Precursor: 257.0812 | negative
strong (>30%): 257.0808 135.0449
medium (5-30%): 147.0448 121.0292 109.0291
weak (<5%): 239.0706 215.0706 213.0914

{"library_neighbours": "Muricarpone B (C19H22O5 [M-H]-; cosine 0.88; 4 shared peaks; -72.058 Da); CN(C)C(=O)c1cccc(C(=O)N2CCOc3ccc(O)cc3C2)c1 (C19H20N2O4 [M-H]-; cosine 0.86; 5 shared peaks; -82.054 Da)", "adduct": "[M-H]-", "formula": "C15H14O4", "class": "Phenylpropanoids and polyketides > Isoflavonoids > Isoflavans", "np_class": "Shikimates and Phenylpropanoids; Isoflavonoids; Isoflavanones", "smiles": "Oc1ccc(C2COc3cc(O)ccc3C2)c(O)c1", "name": "Demethylvestitol, (R)-", "reported_from": "Vigna mungo, Vigna angularis, among others", "instrument": "Orbitrap ID-X", "collision_energy": "NCE 20%"}
